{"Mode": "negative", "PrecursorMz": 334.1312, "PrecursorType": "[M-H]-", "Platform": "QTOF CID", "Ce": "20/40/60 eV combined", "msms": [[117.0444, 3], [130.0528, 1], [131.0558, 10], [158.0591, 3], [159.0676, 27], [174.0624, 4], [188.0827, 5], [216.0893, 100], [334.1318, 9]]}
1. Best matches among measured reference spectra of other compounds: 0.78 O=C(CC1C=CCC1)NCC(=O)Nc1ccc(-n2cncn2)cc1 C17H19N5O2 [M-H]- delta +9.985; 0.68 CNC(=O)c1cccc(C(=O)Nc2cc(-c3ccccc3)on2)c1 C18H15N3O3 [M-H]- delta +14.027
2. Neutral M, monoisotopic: 335.1382
3. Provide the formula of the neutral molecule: C18H17N5O2
4. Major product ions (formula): 216.0893 C10H10N5O-, 159.0676 C8H7N4-
5. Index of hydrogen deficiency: 13
6. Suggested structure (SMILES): O=C(Cc1ccccc1)NCC(=O)Nc1ccc(-c2nnc[nH]2)cc1
7. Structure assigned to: 2-phenyl-N-({[4-(4H-1,2,4-triazol-3-yl)phenyl]carbamoyl}methyl)acetamide
